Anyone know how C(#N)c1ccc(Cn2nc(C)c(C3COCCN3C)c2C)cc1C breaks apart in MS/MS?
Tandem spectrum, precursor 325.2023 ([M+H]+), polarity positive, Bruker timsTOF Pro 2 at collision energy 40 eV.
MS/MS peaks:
m/z 103.0545 = 6 (C8H7+) | 110.0824 = 3 (C6H10N2+) | 123.0921 = 5 (C7H11N2+) | 130.0656 = 100 (C9H8N+) | 138.0787 = 3 (C7H10N2O+) | 150.1047 = 3 (C8H12N3+) | 164.1190 = 2 (C9H14N3+) | 252.1498 = 19 (C16H18N3+)
Ion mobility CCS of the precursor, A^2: 181.4
